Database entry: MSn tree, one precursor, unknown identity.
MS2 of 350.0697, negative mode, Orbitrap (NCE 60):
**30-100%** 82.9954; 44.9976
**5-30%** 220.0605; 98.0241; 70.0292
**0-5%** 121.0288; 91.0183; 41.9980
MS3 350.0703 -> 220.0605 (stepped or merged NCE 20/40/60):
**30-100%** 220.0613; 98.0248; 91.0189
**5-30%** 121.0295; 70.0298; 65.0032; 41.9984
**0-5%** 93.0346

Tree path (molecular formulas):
C16H16NO6S- -(C5H6O2S)-> C11H10NO4-
{"adduct": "[M+HCOO]-", "formula": "C15H15NO4S", "smiles": "CC(O)(CNC(=O)c1ccc2c(c1)OCO2)c1cccs1"}
